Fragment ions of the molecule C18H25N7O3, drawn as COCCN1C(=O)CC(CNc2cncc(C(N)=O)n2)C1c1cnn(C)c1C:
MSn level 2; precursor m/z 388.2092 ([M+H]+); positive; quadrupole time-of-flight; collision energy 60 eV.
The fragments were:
80.0491	0.08
82.0653	0.15
93.0571	0.10
94.0659	0.12
106.0395	0.15
106.0656	0.08
107.0609	0.29
108.0817	0.16
110.0594	0.08
118.0638	0.06
133.0763	0.12
135.0916	1.00
136.0907	0.05
147.0924	0.25
154.0864	0.07
163.0864	0.16
CCS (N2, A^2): 188.2
